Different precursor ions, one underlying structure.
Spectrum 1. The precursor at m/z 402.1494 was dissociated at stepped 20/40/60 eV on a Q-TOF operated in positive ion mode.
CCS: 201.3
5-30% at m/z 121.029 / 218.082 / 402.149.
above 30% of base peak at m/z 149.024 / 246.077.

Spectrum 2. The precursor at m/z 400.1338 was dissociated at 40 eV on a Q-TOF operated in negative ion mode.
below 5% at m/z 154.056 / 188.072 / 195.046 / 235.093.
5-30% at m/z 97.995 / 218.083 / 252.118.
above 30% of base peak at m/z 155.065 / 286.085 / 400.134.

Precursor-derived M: 401.1421 from 402.1494 as [M+H]+; 401.1411 from 400.1338 as [M-H]-.
What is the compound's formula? C20H23N3O4S. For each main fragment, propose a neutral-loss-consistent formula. from the [M-H]- precursor, 252.118 C12H18N3OS-, 218.083 C12H12NO3-, 155.065 C7H11N2S-, 97.995 C3H2N2S-. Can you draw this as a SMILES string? CC(C)(C)c1csc(NC(=O)C2CCCN2C(=O)c2ccc3c(c2)OCO3)n1.
